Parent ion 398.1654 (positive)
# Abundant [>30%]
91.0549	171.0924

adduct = [M+H]+
candidate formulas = C20H23N5O2S (+2.2 ppm), C16H31NO6S2 (-2.9 ppm), C16H25F2NO8 (+8.3 ppm), C10H25F2N5O9 (-9.8 ppm); 107 CHNOPSFCl formulas within 10 ppm
formula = C20H23N5O2S
fragments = 171.0924 C11H11N2+; 91.0549 C7H7+
diagnostic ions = 91.0549 = benzyl/tropylium
smiles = n1(Cc2ccccc2)cc(CN2CCN(S(=O)(=O)c3cccnc3)CC2)cn1
instrument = Bruker timsTOF Pro 2
collision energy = 40 eV
ccs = 196.1
